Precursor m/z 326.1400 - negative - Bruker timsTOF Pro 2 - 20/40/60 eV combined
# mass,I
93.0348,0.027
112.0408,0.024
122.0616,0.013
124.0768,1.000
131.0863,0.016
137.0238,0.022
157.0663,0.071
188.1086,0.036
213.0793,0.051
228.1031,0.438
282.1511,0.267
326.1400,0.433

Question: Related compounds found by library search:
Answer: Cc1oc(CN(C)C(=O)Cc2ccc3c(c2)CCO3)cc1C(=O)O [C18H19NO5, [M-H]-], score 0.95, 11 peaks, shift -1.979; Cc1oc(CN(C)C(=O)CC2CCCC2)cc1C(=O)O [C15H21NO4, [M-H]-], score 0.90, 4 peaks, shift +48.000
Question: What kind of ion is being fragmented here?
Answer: [M-H]-
Question: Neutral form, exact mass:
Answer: 327.1471
Question: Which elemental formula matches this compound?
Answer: C19H21NO4
Question: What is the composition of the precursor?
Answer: C19H20NO4-
Question: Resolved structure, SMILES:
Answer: Cc1oc(CN(C)C(=O)Cc2ccc3c(c2)CCC3)cc1C(=O)O
